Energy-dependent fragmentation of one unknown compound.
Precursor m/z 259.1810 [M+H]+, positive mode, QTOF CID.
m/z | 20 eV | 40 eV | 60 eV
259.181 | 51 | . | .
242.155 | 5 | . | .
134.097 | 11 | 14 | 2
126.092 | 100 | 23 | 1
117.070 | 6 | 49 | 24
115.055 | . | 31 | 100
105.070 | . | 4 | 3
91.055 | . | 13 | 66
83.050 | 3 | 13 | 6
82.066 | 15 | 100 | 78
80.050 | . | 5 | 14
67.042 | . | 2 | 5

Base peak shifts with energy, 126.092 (C7H12NO+) first, then 115.055 (C9H7+) at the top of the ramp.
Question: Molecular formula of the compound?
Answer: C16H22N2O
Question: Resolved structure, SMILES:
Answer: O=C(CC1CCNCC1)NCC1Cc2ccccc21
